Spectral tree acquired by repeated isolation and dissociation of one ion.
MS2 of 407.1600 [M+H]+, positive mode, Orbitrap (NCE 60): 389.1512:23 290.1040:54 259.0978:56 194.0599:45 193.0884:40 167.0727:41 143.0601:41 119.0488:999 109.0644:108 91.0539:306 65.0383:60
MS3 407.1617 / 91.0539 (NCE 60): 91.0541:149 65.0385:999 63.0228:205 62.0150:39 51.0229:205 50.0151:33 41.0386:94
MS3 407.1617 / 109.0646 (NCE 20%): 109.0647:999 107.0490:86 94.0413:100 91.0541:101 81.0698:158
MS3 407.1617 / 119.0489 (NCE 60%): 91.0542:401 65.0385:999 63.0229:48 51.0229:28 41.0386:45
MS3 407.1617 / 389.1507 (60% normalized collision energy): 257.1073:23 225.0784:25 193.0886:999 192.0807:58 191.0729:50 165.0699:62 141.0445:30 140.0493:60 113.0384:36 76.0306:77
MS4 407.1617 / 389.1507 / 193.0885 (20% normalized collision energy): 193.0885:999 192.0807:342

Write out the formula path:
C24H19N6O+, minus C17H12N6O gives C7H7+
C24H19N6O+, minus C16H12N6 gives C8H7O+
C24H19N6O+, minus H2O gives C24H17N6+, minus C10H6N5 gives C14H11N+
formula: C24H18N6O
smiles: Cc1ccccc1C(=O)Nc1ccc(-c2ccc3nnc(-c4ccccn4)n3n2)cc1
